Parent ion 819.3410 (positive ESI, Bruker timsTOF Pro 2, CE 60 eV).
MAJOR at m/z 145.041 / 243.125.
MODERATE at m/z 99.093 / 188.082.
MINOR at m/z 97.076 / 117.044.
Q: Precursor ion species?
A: [2M+H]+
Q: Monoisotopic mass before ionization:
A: 409.1663
Q: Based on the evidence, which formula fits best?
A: C20H20FN7O2
Q: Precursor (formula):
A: C40H41F2N14O4+
Q: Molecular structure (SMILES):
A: c1c(F)cccc1NC(=O)CN1CCN(C(=O)c2cccc(-n3cnnn3)c2)CC1
